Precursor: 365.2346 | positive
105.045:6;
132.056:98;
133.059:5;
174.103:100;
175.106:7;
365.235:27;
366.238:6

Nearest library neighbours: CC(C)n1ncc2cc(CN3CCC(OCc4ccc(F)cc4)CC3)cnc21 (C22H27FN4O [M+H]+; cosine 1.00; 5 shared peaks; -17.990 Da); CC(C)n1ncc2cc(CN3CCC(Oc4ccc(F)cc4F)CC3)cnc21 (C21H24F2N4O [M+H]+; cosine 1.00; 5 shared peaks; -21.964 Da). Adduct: [M+H]+. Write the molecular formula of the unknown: C22H28N4O. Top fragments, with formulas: 174.103 C10H12N3+, 132.056 C7H6N3+. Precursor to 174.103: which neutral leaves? C12H17NO. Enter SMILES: CC(C)n1ncc2cc(CN3CCC(OCc4ccccc4)CC3)cnc21. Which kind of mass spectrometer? Bruker timsTOF Pro 2. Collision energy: 20/40/60 eV combined. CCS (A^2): 201.0.
